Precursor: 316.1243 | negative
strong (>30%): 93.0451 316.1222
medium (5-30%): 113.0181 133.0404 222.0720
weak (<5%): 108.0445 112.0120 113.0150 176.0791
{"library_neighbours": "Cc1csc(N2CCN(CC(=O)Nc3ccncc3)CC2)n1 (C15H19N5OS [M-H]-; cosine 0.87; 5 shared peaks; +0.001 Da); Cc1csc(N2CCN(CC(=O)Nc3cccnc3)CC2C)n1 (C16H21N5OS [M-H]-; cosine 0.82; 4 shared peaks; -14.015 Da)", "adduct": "[M-H]-", "neutral_mass": "317.1310", "candidate_formulas": "C10H22F2N3O4P (-0.1 ppm), C15H19N5OS (+1.7 ppm), C15H16FN5O2 (+8.7 ppm), C12H23N5OS2 (-8.9 ppm); 40 CHNOPSFCl formulas within 10 ppm", "formula": "C15H19N5OS", "smiles": "Cc1csc(N2CCN(CC(=O)Nc3cccnc3)CC2)n1", "instrument": "Bruker timsTOF Pro 2", "collision_energy": "20/40/60 eV combined", "ccs": "183.9"}
